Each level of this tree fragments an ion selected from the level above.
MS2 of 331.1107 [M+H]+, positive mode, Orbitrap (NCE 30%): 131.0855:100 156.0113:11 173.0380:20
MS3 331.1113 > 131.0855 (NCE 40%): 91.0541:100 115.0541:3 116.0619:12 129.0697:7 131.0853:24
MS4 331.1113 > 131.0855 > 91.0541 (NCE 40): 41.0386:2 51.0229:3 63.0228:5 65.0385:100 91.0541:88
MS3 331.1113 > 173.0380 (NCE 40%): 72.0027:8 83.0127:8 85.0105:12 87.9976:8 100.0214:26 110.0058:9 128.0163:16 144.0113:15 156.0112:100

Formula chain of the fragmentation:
C17H19N2O3S+ -(C7H8N2O3S)-> C10H11+ -(C3H4)-> C7H7+
C17H19N2O3S+ -(C11H10O)-> C6H9N2O2S+
1. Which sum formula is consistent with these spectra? C17H18N2O3S
2. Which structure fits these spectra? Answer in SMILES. Cc1nc(CNC(=O)C2CCCc3ccccc32)sc1C(=O)O
